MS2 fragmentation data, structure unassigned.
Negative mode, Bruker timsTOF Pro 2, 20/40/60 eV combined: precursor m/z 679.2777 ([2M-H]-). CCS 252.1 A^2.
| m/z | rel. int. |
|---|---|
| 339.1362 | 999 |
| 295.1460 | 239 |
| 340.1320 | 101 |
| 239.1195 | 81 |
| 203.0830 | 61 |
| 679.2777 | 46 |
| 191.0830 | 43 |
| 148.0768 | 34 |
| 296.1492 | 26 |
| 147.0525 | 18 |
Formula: C19H20N2O4
Smiles: CCC(=O)Nc1cccc(C(=O)NC(Cc2ccccc2)C(=O)O)c1
